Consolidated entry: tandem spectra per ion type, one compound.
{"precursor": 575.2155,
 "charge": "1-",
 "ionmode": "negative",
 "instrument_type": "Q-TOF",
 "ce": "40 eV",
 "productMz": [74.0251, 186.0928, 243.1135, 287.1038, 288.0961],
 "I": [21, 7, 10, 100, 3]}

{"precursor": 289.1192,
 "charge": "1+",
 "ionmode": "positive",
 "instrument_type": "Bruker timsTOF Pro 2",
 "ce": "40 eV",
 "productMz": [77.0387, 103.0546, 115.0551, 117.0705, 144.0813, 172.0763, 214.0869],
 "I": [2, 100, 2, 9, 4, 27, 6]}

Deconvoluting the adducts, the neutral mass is 288.1114 from 575.2155 as [2M-H]-, 288.1119 from 289.1192 as [M+H]+.
{"formula": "C15H16N2O4", "fragments": "from the [M+H]+ precursor, 214.0869 C13H12NO2+; 172.0763 C11H10NO+; 144.0813 C10H10N+", "smiles": "Cc1nc(CCC(=O)NCC(=O)O)oc1-c1ccccc1"}
